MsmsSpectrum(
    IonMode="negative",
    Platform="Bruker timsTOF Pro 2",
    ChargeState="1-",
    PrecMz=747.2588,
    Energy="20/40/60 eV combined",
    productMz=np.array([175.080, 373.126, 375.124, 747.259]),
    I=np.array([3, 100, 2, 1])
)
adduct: [2M-H]-
formula: C16H26N2O4S2
groups: sulfonamide, benzene ring
smiles: c1cc(CNS(=O)(=O)CC2(C)CCCCC2)cc(S(=O)(=O)NC)c1
